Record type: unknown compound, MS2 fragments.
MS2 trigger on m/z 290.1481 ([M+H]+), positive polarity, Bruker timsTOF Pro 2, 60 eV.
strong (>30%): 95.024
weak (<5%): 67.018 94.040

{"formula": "C13H18F3N3O", "smiles": "O=C(c1cc[nH]n1)N(CCC(F)(F)F)C1CCCCC1"}
